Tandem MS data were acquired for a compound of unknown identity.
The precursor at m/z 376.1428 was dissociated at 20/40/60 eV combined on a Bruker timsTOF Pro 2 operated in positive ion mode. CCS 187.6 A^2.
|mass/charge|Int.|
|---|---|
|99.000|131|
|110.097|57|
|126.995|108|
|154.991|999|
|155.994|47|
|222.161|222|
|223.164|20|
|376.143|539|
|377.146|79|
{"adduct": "[M+H]+", "formula": "C19H22ClN3O3", "smiles": "CC(C)c1noc(C23CCCC2CN(C(=O)c2ccc(O)c(Cl)c2)C3)n1"}
